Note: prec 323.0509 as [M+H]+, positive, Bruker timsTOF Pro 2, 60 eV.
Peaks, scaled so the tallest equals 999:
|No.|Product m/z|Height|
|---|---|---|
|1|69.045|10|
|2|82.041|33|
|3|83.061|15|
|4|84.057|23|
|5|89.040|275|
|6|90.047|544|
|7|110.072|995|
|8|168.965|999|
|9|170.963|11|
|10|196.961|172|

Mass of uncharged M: 322.0429
The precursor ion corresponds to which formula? C13H16BrN4O+
Top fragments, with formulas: 168.965 C7H6Br+; 110.072 C5H8N3+; 90.047 C7H6+
Composition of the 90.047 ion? C7H6+
Name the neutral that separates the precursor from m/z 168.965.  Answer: C6H10N4O
Which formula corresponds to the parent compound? C13H15BrN4O
How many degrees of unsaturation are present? 8
Moieties: amide, benzene ring, aryl bromide
Elucidated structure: Cc1cc(Br)cc(C(=O)NCCc2nncn2C)c1
